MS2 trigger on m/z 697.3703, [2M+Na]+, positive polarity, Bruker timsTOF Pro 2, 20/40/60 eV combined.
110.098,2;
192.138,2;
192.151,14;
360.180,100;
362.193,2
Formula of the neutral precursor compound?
C19H23N5O
What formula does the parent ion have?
C38H46N10NaO2+
Functional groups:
tertiary amine, benzene ring, pyrrolidine, pyrazole
SMILES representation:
Cc1cnn(CC2CCCN2C(C)c2nnc(-c3ccccc3)o2)c1
